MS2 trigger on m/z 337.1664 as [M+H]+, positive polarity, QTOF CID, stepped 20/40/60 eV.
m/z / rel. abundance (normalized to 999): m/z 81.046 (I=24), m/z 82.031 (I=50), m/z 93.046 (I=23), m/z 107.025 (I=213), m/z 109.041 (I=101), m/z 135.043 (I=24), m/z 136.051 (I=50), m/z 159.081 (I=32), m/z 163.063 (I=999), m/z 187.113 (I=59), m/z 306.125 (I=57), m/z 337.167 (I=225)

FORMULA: C19H20N4O2
SMILES: CCOc1ccc(C2=CCN(c3ncnc4onc(C)c34)CC2)cc1
